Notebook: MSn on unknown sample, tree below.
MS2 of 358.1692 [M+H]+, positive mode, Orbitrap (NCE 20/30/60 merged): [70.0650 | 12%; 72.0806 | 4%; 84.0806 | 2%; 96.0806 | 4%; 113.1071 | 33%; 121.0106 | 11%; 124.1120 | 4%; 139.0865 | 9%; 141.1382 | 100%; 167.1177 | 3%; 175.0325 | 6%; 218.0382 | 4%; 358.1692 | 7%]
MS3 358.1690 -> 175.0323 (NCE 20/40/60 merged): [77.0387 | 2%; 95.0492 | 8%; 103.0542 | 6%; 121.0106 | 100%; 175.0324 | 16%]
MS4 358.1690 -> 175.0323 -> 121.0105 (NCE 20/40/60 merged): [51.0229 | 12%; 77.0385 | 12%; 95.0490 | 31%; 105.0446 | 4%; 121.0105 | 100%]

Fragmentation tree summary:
C18H24N5OS+ -(C9H17N3O)-> C9H7N2S+ -(C2H2N2)-> C7H5S+
FORMULA: C18H23N5OS
SMILES: N1(C(=O)NCc2nnc(-c3ccccc3)s2)CCC(N2CCCC2)C1
